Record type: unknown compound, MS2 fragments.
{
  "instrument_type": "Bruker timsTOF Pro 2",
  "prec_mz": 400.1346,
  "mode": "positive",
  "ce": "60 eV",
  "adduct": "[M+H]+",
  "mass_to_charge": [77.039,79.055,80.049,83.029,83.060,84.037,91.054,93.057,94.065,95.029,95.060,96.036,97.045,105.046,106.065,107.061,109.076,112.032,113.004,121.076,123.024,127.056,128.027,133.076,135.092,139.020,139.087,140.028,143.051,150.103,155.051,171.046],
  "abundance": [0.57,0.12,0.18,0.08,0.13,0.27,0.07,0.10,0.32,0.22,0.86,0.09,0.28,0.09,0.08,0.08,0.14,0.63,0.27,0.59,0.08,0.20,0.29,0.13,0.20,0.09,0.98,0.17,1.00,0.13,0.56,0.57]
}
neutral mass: 399.1264
fragments: 155.051 C8H8FO2+; 143.051 C7H8FO2+; 121.076 C7H9N2+; 97.045 C6H6F+; 95.060 C5H7N2+; 95.029 C6H4F+; 94.065 C6H8N+; 77.039 C6H5+
diagnostic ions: 77.039 = phenyl
formula: C17H22FN3O5S
smiles: COc1cc(F)c(S(=O)(=O)N2CC(CO)C(c3cnn(C)c3)C2)cc1OC
name: [(3S,4R)-1-(2-fluoro-4,5-dimethoxybenzenesulfonyl)-4-(1-methyl-1H-pyrazol-4-yl)pyrrolidin-3-yl]methanol
